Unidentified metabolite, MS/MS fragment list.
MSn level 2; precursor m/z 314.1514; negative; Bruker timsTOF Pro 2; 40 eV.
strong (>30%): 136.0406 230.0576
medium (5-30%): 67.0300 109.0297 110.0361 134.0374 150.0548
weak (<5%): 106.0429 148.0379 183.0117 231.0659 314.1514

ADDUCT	[M-H]-
FORMULA	C17H21N3O3
SMILES	COc1ccc(CNC(=O)c2cn[nH]c2)cc1OC1CCCC1
NAME	N-{[3-(cyclopentyloxy)-4-methoxyphenyl]methyl}-1H-pyrazole-4-carboxamide
